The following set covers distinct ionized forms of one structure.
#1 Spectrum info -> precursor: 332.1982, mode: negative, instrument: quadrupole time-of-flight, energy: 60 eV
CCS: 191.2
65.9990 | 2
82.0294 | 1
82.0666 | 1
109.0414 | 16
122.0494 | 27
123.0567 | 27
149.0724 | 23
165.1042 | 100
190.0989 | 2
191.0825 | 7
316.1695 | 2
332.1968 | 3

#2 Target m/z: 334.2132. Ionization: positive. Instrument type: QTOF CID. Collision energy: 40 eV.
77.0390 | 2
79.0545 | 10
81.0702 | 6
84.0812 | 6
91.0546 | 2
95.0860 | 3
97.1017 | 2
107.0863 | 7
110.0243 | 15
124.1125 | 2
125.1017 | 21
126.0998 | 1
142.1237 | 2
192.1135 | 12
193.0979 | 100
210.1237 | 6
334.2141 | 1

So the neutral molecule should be 333.2055 from 332.1982 as [M-H]-; 333.2059 from 334.2132 as [M+H]+.
Formula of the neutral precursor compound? C18H27N3O3
Top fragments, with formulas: from the [M+H]+ precursor, 193.0979 C10H13N2O2+; 192.1135 C10H14N3O+; 107.0863 C8H11+; 81.0702 C6H9+; 79.0545 C6H7+
Top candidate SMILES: Cc1nc(C(C)(C)C)[nH]c(=O)c1C(=O)NC1CCCC2OCCC12
